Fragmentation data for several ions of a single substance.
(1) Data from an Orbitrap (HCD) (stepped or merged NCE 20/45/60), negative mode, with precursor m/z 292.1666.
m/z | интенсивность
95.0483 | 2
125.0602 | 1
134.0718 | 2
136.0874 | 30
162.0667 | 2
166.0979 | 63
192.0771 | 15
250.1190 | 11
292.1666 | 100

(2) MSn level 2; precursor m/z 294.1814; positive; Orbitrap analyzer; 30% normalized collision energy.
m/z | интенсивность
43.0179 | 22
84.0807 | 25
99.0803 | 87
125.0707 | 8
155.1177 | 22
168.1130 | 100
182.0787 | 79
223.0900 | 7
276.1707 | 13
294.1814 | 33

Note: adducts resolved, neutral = 293.1739 from 292.1666 as [M-H]-, 293.1741 from 294.1814 as [M+H]+.
1. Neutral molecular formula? C15H23N3O3
2. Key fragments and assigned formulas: from the [M-H]- precursor, 250.1190 C12H16N3O3-; 192.0771 C9H10N3O2-; 166.0979 C8H12N3O-; 136.0874 C7H10N3-
3. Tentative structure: CC1CC(C)C(C(=O)Nc2cc(C3CCCOC3)[nH]n2)O1
